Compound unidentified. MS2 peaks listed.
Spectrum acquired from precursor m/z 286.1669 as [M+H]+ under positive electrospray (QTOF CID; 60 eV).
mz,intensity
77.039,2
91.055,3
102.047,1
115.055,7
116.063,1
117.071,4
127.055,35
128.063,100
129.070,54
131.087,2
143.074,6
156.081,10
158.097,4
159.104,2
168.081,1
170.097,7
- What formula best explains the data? C15H19N5O
- Elucidated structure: c1ccc2c(c1)C1(CC2)CN(Cc2nnnn2C)CCO1
